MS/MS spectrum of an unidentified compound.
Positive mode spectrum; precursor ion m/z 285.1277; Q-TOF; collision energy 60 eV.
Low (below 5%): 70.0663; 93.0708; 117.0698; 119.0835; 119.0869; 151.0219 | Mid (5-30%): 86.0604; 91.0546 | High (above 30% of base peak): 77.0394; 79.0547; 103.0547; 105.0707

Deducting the [M+H]+ adduct from the precursor gives 285.1277 - 1.0073 = 284.1204 Da.
Accurate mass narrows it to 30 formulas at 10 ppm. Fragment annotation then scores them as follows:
C13H18ClFN4 +0.1 ppm, 100%
C13H20N2O3S +3.4 ppm, 99%
C14H13FN6 +6.5 ppm, 100%
Equal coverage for C13H20N2O3S and C14H13FN6 in the MS/MS; the formula we report is C13H20N2O3S (+3.4 ppm, RDBE 5).
Interpretation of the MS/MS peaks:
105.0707 C8H9+, loss of C5H12N2O3S
103.0547 C8H7+, loss of C5H14N2O3S
91.0546 C7H7+, loss of C6H14N2O3S
86.0604 C4H8NO+, loss of C9H13NO2S
77.0394 C6H5+, loss of C7H16N2O3S; phenyl
The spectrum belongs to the C13H20N2O3S compound Cc1ccc(C)c(S(=O)(=O)CCN(C)CC(N)=O)c1.
